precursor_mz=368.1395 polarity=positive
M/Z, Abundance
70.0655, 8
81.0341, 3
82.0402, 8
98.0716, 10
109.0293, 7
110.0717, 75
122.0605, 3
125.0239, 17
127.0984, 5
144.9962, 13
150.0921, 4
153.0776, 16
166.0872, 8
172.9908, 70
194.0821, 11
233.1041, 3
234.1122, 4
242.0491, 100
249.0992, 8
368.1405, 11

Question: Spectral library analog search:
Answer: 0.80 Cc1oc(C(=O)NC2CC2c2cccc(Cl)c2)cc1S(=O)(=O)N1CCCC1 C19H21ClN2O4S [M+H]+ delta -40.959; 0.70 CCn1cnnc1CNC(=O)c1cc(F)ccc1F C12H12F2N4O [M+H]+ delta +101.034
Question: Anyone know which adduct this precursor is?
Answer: [M+H]+
Question: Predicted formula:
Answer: C15H21N5O4S
Question: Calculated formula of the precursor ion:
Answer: C15H22N5O4S+
Question: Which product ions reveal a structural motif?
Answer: 70.0655 = pyrrolinium (proline/pyrrolidine immonium)
Question: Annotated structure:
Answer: CCn1cnnc1CNC(=O)c1cc(S(=O)(=O)N2CCCC2)c(C)o1
Question: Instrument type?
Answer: Bruker timsTOF Pro 2
Question: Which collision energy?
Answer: 40 eV
Question: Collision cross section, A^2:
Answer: 196.0
